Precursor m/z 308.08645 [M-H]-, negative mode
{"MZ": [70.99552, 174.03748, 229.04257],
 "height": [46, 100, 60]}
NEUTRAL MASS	309.0936
FORMULA	C17H15N3OS
NAME	N-{[4-(4-METHYL-1,3-THIAZOL-2-YL)PHENYL]METHYL}PYRIDINE-3-CARBOXAMIDE
SMILES	c1(-c2nc(C)cs2)ccc(CNC(=O)c2cccnc2)cc1
INSTRUMENT	Orbitrap ID-X
COLLISION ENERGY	NCE 45%
